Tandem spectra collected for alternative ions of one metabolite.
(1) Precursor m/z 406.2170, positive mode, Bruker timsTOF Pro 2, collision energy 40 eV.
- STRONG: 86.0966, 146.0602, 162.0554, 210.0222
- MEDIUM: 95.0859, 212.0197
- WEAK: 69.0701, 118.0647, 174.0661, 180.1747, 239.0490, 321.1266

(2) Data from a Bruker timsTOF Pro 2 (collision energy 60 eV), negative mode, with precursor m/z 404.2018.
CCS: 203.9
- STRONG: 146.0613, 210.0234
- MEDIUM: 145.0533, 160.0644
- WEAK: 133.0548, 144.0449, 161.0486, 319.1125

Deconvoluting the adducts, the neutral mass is 405.2097 from 406.2170 as [M+H]+; 405.2091 from 404.2018 as [M-H]-.
- Which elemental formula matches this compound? C21H31N3O3S
- Exercise: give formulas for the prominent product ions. from the [M+H]+ precursor, 210.0222 C9H8NO3S+, 146.0602 C9H8NO+, 118.0647 C8H8N+, 95.0859 C7H11+, 86.0966 C5H12N+
- Structure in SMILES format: O=C1CCc2cc(S(=O)(=O)NCC3(N4CCCCC4)CCCCC3)ccc2N1
